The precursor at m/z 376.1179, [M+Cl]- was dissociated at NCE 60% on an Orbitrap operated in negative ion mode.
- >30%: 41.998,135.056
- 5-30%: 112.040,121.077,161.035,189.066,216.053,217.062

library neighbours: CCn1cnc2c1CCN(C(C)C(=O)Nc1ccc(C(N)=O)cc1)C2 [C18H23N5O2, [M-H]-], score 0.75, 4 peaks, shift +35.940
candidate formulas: C17H19N5O3 (-0.9 ppm), C12H19F4N5O2 (+3.0 ppm), C17H22ClF2N3 (+4.3 ppm); 21 CHNOPSFCl formulas within 5 ppm
formula: C17H19N5O3
fragments: 189.066 C10H9N2O2-, 135.056 C7H7N2O-, 41.998 CNO-
smiles: CN1C(=O)CC(C(=O)Nc2cccc(C(N)=O)c2)C1c1ccnn1C
